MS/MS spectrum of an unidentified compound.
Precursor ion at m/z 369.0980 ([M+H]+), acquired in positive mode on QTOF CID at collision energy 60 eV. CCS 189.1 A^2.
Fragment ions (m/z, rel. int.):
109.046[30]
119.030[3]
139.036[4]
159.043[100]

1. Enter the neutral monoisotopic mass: 368.0903
2. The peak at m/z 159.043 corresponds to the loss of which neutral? C10H11ClN2O
3. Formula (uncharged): C18H16ClF3N2O
4. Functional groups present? amide; aniline nitrogen; benzene ring; trifluoromethyl; aryl chloride
5. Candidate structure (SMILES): O=C(NC1CC1)c1ccc(NCc2ccc(C(F)(F)F)cc2)cc1Cl
